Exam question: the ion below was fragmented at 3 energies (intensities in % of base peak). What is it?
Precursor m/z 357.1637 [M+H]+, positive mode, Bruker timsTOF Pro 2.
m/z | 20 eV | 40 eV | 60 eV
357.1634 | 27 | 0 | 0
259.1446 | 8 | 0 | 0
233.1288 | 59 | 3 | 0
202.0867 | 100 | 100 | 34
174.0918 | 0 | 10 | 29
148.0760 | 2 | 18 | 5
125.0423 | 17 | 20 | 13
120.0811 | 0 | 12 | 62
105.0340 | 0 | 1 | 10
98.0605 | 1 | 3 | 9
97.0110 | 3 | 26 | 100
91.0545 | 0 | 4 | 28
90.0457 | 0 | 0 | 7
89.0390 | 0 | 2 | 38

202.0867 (C12H12NO2+) rules the low-energy spectrum, and 97.0110 (C5H5S+) rules the high-energy one.
What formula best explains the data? C20H24N2O2S
Annotation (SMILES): c1cc(CN2CCCC2=O)ccc1C(=O)N(C)C(C)Cc1ccsc1
